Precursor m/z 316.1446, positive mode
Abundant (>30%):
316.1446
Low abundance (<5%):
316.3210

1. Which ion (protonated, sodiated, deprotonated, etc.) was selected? [M+H]+
2. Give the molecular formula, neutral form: C20H17N3O
3. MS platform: Orbitrap ID-X
4. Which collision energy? 20% (normalized)
